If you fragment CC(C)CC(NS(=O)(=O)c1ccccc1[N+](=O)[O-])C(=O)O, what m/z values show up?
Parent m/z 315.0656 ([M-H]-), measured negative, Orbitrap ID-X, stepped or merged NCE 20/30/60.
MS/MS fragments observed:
{"moz": [45.9929,92.0260,93.0337,108.0208,122.0238,137.0346,138.0186,156.9953,185.9852,200.9961,240.0683,315.0637], "h": [77,20,20,25,37,57,57,22,34,60,100,21]}
